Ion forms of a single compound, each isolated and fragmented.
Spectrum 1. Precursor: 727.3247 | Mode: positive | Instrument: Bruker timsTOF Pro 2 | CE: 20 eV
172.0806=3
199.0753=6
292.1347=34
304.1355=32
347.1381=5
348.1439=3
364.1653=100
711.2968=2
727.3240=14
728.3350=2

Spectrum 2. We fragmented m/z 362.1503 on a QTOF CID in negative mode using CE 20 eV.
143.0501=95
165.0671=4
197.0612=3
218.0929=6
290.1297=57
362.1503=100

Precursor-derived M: 363.1587 from 727.3247 as [2M+H]+, 363.1576 from 362.1503 as [M-H]-.
formula: C21H21N3O3
fragments: from the [M-H]- precursor, 218.0929 C11H12N3O2-; 143.0501 C10H7O-
name: N-{4-[(carbamoylamino)methyl]phenyl}-2-(naphthalen-1-yloxy)propanamide
smiles: c1cc(CNC(N)=O)ccc1NC(=O)C(C)Oc1cccc2ccccc12
